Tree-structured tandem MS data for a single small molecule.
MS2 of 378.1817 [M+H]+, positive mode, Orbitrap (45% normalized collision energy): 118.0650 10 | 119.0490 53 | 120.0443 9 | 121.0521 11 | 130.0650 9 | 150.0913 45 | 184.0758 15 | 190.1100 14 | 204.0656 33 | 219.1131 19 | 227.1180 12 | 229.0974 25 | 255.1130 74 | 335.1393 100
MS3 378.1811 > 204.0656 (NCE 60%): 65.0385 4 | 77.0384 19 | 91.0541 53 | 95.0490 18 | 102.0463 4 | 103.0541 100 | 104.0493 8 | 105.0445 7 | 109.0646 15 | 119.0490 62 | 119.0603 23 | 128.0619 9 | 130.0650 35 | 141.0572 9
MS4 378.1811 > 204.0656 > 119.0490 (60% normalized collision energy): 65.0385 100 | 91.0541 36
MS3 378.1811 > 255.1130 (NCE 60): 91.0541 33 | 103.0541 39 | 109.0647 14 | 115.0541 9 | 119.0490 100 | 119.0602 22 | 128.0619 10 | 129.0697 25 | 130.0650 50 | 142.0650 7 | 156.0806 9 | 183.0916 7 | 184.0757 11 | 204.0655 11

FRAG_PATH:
C22H24N3O3+ -(C7H9NO)-> C15H15N2O2+
What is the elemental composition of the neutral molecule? C22H23N3O3. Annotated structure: COc1ccccc1N1CCN(C(=O)c2cc(-c3ccc(C)cc3)on2)CC1.
